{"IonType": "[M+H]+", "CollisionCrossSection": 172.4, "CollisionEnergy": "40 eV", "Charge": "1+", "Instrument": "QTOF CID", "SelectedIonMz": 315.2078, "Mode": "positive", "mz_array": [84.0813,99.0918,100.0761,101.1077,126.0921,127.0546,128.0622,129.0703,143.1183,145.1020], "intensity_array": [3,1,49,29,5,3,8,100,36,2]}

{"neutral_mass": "314.1994", "formula": "C19H26N2O2", "smiles": "CC(=O)N1CCCN(C(=O)CC2CCc3ccccc3C2)CC1"}
